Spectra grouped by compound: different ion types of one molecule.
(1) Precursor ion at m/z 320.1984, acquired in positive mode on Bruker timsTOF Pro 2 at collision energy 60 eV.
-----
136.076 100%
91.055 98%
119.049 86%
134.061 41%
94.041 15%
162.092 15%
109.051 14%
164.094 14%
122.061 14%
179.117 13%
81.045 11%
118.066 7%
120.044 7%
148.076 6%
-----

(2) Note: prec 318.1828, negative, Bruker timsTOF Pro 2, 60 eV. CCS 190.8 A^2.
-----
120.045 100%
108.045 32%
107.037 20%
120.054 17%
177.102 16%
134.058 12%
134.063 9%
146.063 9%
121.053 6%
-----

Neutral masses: 319.1911 from 320.1984 as [M+H]+, 319.1901 from 318.1828 as [M-H]-.
Question: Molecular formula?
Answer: C17H25N3O3
Question: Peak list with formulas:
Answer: from the [M-H]- precursor, 177.102 C10H13N2O-; 134.063 C8H8NO-; 120.045 C7H6NO-; 108.045 C6H6NO-; 107.037 C6H5NO-
Question: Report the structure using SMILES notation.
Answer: CC1(C)OCCC1NC(=O)N1CCN(c2cccc(O)c2)CC1
Question: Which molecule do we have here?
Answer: N-(2,2-dimethyloxolan-3-yl)-4-(3-hydroxyphenyl)piperazine-1-carboxamide
